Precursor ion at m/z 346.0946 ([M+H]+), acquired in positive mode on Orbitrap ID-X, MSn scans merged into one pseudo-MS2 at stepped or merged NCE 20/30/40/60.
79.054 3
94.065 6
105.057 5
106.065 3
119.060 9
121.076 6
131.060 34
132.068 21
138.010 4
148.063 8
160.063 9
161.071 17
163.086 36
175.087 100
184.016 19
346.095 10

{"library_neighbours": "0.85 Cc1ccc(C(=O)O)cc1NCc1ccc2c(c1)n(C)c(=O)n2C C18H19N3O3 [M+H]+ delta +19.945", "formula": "C17H16ClN3O3", "precursor_ion": "C17H17ClN3O3+", "fragments": "175.087 C10H11N2O+; 163.086 C9H11N2O+; 131.060 C8H7N2+", "groups": "carboxylic acid, aniline nitrogen, benzene ring, imidazole, aryl chloride", "smiles": "Cn1c(=O)n(C)c2cc(CNc3ccc(Cl)c(C(=O)O)c3)ccc21"}
